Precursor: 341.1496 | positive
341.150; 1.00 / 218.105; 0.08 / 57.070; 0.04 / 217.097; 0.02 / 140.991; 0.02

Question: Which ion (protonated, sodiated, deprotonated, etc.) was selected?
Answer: [M+H]+
Question: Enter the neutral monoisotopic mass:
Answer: 340.1423
Question: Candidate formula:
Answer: C19H20N2O4
Question: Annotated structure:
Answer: CCOc1ccc(-c2n[nH]c(C)c2Oc2cccc(OC)c2)c(O)c1
Question: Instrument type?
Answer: Orbitrap ID-X
Question: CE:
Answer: NCE 20%
